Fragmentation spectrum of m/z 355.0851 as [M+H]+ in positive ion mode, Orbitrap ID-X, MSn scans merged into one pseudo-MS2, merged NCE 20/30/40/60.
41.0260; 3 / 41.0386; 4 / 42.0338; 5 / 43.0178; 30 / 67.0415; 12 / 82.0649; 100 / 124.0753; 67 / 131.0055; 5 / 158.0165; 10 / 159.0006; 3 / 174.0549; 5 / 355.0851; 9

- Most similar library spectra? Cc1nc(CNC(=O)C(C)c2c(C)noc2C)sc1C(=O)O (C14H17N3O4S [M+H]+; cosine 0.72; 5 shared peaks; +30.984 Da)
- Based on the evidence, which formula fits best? C16H16ClFN2O4
- Assign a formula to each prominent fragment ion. 124.0753 C7H10NO+, 82.0649 C5H8N+, 43.0178 C2H3O+
- In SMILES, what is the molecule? Cc1noc(C)c1C(C)C(=O)NC(C(=O)O)c1ccc(Cl)c(F)c1
